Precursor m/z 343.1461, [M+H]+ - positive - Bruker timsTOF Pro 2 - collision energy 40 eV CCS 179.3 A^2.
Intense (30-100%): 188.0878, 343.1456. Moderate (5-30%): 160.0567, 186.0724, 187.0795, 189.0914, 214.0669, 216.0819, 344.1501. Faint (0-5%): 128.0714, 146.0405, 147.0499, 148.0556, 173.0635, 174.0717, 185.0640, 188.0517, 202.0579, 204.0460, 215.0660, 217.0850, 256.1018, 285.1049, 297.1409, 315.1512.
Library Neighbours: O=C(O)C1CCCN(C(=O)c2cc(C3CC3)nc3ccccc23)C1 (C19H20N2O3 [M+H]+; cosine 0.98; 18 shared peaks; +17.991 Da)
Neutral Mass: 342.1380
Formula: C19H19FN2O3
Fragments: 315.1512 C18H20FN2O2+; 216.0819 C13H11FNO+; 214.0669 C13H9FNO+; 188.0878 C12H11FN+; 187.0795 C12H10FN+; 186.0724 C12H9FN+; 160.0567 C10H7FN+
Neutral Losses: CO (carbon monoxide) to 315.1512
Smiles: O=C(O)C1CCCN(C(=O)c2cc(C3CC3)nc3ccc(F)cc23)C1
